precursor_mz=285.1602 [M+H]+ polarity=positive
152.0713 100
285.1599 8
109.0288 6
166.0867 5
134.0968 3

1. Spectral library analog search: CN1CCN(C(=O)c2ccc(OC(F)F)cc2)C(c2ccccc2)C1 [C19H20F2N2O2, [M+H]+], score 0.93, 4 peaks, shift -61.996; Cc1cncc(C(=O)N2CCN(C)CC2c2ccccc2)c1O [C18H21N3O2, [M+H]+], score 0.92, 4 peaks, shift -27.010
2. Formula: C17H20N2O2
3. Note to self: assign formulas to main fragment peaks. 166.0867 C9H12NO2+; 152.0713 C8H10NO2+; 109.0288 C6H5O2+
4. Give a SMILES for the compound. Cc1ccoc1C(=O)N1CCN(C)CC1c1ccccc1
5. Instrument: Bruker timsTOF Pro 2
6. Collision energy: 20 eV
7. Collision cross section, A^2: 169.7
